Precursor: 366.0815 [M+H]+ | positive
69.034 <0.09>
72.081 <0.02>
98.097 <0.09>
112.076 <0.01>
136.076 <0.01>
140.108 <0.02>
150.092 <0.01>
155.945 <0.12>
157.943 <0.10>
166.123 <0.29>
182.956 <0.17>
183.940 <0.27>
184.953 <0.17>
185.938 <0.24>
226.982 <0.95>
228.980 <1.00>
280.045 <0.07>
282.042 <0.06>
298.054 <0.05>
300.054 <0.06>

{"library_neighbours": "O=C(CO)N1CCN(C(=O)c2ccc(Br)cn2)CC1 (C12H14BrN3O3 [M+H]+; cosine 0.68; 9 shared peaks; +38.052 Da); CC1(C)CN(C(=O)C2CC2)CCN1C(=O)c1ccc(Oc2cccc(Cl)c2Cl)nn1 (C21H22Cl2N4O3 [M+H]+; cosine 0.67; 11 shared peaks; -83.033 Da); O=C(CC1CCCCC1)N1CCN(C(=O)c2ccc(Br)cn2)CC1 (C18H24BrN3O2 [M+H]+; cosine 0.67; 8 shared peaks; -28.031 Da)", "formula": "C16H20BrN3O2", "fragments": "280.045 C12H15BrN3+; 226.982 C8H8BrN2O+; 183.940 C6H3BrNO+; 182.956 C6H4BrN2+; 166.123 C10H16NO+; 155.945 C5H3BrN+; 98.097 C6H12N+; 69.034 C4H5O+", "groups": "amide, pyridine, piperazine, aryl bromide", "smiles": "CC1(C)CN(C(=O)C2CC2)CCN1C(=O)c1ccc(Br)cn1", "instrument": "Bruker timsTOF Pro 2", "collision_energy": "40 eV", "ccs": "181.3"}
